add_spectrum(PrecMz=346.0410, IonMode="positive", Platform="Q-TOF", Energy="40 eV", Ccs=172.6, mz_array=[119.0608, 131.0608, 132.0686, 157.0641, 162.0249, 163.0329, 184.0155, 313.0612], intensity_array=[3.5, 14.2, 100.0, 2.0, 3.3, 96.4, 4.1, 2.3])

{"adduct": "[M+H]+", "formula": "C12H10F3N5S2", "smiles": "FC(F)(F)CNc1nnc(SCc2cccc3nccn23)s1", "name": "5-[({imidazo[1,2-a]pyridin-5-yl}methyl)sulfanyl]-N-(2,2,2-trifluoroethyl)-1,3,4-thiadiazol-2-amine"}
